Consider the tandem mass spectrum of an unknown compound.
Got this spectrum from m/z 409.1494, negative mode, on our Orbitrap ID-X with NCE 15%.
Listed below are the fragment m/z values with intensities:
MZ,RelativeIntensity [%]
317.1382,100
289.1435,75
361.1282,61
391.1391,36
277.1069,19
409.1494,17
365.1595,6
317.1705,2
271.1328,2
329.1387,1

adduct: [M-H]-
neutral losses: H2O (water) to 391.1391, CO2 (carbon dioxide) to 365.1595
formula: C20H26O9
rdbe: 8
np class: Terpenoids / Triterpenoids / Quassinoids
smiles: CC1=CC(=O)C(O)C2(C)C1CC1OC(=O)C(O)C3(O)C(C)C(O)C4(O)OCC13C42
name: 13,21-dihydroeurycomanone
